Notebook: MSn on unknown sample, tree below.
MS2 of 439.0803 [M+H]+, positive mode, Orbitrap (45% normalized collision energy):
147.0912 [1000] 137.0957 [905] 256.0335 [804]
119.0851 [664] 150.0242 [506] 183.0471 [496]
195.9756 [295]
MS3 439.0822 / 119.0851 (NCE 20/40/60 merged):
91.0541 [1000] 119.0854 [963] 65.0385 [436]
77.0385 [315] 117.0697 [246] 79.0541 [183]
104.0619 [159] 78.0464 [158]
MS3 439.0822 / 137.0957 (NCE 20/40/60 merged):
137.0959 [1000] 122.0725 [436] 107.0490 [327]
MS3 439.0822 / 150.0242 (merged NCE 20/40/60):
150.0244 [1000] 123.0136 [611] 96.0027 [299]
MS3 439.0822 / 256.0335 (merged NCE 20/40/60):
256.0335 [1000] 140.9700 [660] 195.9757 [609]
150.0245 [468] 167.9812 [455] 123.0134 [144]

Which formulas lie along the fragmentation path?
C19H23N2O4S3+, minus C10H12N2O4S3 gives C9H11+
C19H23N2O4S3+, minus C12H17O4S2 gives C7H6N2S+
C19H23N2O4S3+, minus C9H11O2S gives C10H12N2O2S2+
formula	C19H22N2O4S3
smiles	CCCS(=O)(=O)c1nc2ccc(NS(=O)(=O)c3cc(C)c(C)cc3C)cc2s1
name	2,4,5-TRIMETHYL-N-[2-(PROPANE-1-SULFONYL)-1,3-BENZOTHIAZOL-6-YL]BENZENE-1-SULFONAMIDE
